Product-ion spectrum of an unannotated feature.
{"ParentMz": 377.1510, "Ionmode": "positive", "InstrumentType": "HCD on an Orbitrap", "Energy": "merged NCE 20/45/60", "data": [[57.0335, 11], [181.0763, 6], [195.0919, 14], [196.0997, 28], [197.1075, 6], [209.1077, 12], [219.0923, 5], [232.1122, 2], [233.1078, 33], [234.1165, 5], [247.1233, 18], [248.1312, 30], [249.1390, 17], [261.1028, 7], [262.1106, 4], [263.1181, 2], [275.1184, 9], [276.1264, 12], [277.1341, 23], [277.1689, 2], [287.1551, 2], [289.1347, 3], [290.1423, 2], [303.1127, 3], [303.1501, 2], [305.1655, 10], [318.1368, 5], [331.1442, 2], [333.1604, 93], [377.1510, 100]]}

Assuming [M+H]+, what neutral mass results? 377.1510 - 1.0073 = 376.1437 Da.
Candidates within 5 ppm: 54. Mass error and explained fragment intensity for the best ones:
C15H26ClN4O3P +1.6 ppm, 81%
C11H25FN4O7S +2.5 ppm, 98%
C13H22FN6O4P +3.5 ppm, 87%
C22H20N2O4 +3.8 ppm, 98%
Tie-break: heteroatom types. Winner C22H20N2O4 (+3.8 ppm, RDBE 14); runner-up C11H25FN4O7S needs more element kinds.
How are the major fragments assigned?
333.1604 C21H21N2O2+, loss of carbon dioxide (CO2)
277.1341 C18H17N2O+, loss of C4H4O3
248.1312 C17H16N2+, loss of C5H5O4
247.1233 C17H15N2+, loss of C5H6O4
233.1078 C16H13N2+, loss of C6H8O4
Identified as 7-Ethylcamptothecin (C22H20N2O4); SMILES: CCc1c2c(nc3ccccc13)-c1cc3c(c(=O)n1C2)COC(=O)C3(O)CC
So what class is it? Camptothecins
